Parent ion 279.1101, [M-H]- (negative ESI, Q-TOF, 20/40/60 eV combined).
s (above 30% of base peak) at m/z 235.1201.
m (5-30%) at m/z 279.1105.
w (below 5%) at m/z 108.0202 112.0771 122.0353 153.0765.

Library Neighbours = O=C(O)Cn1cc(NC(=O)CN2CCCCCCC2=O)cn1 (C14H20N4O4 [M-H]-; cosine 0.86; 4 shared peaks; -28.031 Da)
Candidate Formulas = C12H16N4O4 (+0.8 ppm), C12H22ClFN2S (-0.9 ppm), C7H16F4N4O3 (+5.4 ppm), C11H19F2N2O2P (+7.7 ppm); 20 CHNOPSFCl formulas within 10 ppm
Formula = C12H16N4O4
Fragments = 235.1201 C11H15N4O2-; 122.0353 C5H4N3O-; 108.0202 C4H2N3O-
Smiles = O=C(O)Cn1cc(NC(=O)CN2CCCCC2=O)cn1
